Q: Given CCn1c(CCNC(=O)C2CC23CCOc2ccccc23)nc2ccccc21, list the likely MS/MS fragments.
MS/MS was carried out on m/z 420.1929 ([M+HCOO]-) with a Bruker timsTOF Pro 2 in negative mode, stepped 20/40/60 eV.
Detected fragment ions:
130.053 (int. 4)
131.060 (int. 24) = C8H7N2-
159.082 (int. 72) = C11H11O-
189.072 (int. 5)
202.087 (int. 9) = C12H12NO2-
203.081 (int. 4)
353.123 (int. 5)
374.186 (int. 100) = C23H24N3O2-
Collision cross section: 200.4
